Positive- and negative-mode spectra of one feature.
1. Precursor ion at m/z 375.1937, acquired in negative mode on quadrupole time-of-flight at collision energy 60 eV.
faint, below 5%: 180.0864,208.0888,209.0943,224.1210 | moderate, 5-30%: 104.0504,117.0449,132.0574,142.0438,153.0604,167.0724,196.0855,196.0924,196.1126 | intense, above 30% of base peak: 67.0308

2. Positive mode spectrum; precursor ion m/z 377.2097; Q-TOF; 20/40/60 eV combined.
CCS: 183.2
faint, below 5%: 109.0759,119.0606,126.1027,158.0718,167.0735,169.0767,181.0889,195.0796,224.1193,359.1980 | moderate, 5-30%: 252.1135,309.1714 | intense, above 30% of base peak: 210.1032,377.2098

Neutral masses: 376.2010 from 375.1937 as [M-H]-, 376.2024 from 377.2097 as [M+H]+.
What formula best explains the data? C21H24N6O. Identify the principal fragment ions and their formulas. from the [M+H]+ precursor, 309.1714 C18H21N4O+, 252.1135 C15H14N3O+, 224.1193 C14H14N3+, 210.1032 C13H12N3+, 109.0759 C6H9N2+. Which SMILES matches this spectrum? Cc1nc2c3ccccc3nn2c(C)c1CCC(=O)NC(C)Cn1cccn1.
